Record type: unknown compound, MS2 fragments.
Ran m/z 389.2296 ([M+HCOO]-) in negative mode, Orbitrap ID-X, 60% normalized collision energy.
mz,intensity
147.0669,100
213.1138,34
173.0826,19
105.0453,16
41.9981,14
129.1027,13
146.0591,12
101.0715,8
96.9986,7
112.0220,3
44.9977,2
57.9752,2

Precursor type [M+HCOO]-; M(neutral) = 389.2296 - 44.9982 = 344.2314 Da.
Against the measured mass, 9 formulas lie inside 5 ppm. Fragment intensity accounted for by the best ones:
C13H28F4N6 +0.7 ppm, 21%
C18H36N2S2 -1.7 ppm, 22%
C18H28N6O -3.1 ppm, 95%
C18H33FN2OS +4.7 ppm, 28%
Peak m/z 147.0669 is consistent with C7H7N4-, a subformula of C18H28N6O but not of C18H33FN2OS.
With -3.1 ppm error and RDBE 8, C18H28N6O fits the fragments better than the alternatives.
Peak-by-peak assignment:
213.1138 C12H13N4-, loss of C7H16N2O3
173.0826 C9H9N4-, loss of C10H20N2O3
147.0669 C7H7N4-, loss of C12H22N2O3
146.0591 C7H6N4-, loss of C12H23N2O3
129.1027 C6H13N2O-, loss of C13H16N4O2
105.0453 C6H5N2-, loss of C13H24N4O3
101.0715 C4H9N2O-, loss of C15H20N4O2
41.9981 CNO-, loss of C18H29N5O2; cyanate
With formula C18H28N6O, the structure that explains the spectrum is CCN(CC)CC(=O)NCC1CC(Nc2ncnc3cc(C)[nH]c23)C1.
The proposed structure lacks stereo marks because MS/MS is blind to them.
